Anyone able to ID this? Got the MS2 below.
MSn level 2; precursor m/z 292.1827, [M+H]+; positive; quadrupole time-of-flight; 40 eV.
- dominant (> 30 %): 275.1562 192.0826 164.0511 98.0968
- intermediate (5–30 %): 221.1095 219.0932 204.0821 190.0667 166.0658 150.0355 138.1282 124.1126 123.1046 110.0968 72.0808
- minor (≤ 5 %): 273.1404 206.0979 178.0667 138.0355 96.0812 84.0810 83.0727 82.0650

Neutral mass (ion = [M+H]+): 292.1827 - 1.0073 = 291.1754 Da.
Candidates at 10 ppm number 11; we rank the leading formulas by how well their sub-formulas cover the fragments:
C16H22FN3O +2.5 ppm, 96%
C19H21N3 +6.4 ppm, 68%
C18H26ClN +0.2 ppm, 61%
C9H19F2N9 +7.8 ppm, 44%
Note: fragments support C16H22FN3O best. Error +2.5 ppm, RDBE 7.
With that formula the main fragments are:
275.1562 C16H20FN2O+, loss of ammonia (H3N)
204.0821 C12H11FNO+, loss of C4H12N2
192.0826 C11H11FNO+, loss of C5H12N2
190.0667 C11H9FNO+, loss of C5H14N2
164.0511 C9H7FNO+, loss of C7H16N2
138.1282 C9H16N+, loss of C7H7FN2O
98.0968 C6H12N+, loss of C10H11FN2O
For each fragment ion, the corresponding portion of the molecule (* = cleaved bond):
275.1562 *C(C)(C)CN1CCCC(c2nc3ccc(F)cc3o2)C1
204.0821 *CCCC(C*)c1nc2ccc(F)cc2o1
138.1282 *C1CCCN(CC(*)(C)C)C1
98.0968 *CN1CCCC(*)C1
Match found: C16H22FN3O / c12cc(F)ccc1nc(C1CCCN(CC(C)(C)N)C1)o2
